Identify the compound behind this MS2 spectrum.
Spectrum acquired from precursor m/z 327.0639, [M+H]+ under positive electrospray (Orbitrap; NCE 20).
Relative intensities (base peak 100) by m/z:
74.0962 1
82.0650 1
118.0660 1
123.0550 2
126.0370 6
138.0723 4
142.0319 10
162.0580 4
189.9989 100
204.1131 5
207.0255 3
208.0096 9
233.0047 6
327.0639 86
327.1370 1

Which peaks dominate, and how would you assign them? 233.0047 C7H9N2O3S2+; 207.0255 C6H11N2O2S2+; 189.9989 C6H8NO2S2+; 138.0723 C5H10F2NO+; 126.0370 C6H8NS+
What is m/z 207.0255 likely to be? C6H11N2O2S2+
Molecular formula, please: C11H16F2N2O3S2
Compute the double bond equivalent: 4
Detected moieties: amide; sulfonamide; thiazole
Top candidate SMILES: Cc1ncsc1CCS(=O)(=O)NC(=O)C(C)C(C)(F)F
